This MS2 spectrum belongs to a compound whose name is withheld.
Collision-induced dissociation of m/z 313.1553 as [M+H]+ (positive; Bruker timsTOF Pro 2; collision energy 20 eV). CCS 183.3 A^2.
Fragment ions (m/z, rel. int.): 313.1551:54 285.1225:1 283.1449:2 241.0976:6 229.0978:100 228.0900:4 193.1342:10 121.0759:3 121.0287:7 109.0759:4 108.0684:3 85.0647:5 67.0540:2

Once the [M+H]+ adduct is accounted for, M = 313.1553 - 1.0073 = 312.1480 Da.
How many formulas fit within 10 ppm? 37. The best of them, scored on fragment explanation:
C18H20N2O3 +2.0 ppm, 99%
C12H21N6O2P +5.3 ppm, 99%
C11H17FN8O2 +7.0 ppm, 99%
Fragment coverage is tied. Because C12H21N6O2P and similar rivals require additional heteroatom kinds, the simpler C18H20N2O3 is chosen (+2.0 ppm; RDBE 10).
Candidate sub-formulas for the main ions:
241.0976 C14H13N2O2+, loss of C4H8O
229.0978 C13H13N2O2+, loss of C5H8O
228.0900 C13H12N2O2+, loss of C5H9O
193.1342 C11H17N2O+, loss of C7H4O2
121.0759 C7H9N2+, loss of C11H12O3
121.0287 C7H5O2+, loss of C11H16N2O
109.0759 C6H9N2+, loss of C12H12O3
85.0647 C5H9O+, loss of C13H12N2O2
Cleaved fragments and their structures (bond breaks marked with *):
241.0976 *C(*)Nc1ccc(NC(=O)c2ccccc2O)cc1
229.0978 *Nc1ccc(NC(=O)c2ccccc2O)cc1
228.0900 *Nc1ccc(NC(=O)c2ccccc2O)cc1
193.1342 *Nc1ccc(NC2CCOCC2)cc1
This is 2-hydroxy-N-{4-[(oxan-4-yl)amino]phenyl}benzamide (C18H20N2O3): O=C(Nc1ccc(NC2CCOCC2)cc1)c1ccccc1O
